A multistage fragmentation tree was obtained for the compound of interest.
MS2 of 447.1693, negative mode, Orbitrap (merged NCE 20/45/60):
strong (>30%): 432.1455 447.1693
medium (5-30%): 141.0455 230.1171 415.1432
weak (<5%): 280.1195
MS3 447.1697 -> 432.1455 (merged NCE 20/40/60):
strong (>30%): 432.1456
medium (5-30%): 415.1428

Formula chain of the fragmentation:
C24H24ClN6O- -(CH3)-> C23H21ClN6O-
ADDUCT: [M-H]-
FORMULA: C24H25ClN6O
CLASS: Phenylpiperidines
SMILES: C1CC(N)CCN1c1ccc(Nc2ncc(Cl)c(-c3c[nH]c4ccccc34)n2)c(OC)c1
